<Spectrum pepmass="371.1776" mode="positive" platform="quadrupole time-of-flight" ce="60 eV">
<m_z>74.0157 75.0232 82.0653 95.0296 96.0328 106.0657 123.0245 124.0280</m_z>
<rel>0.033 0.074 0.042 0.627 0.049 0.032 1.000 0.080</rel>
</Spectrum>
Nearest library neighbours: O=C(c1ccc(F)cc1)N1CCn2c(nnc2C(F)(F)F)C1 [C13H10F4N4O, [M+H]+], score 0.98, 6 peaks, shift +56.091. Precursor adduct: [M+H]+. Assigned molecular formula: C21H23FN2O3. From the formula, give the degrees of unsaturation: 11. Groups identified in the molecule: amide; methoxy; benzene ring; piperidine; aryl fluoride. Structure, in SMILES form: c1cc(C(=O)N2CCC(C(=O)Nc3cccc(COC)c3)CC2)ccc1F.
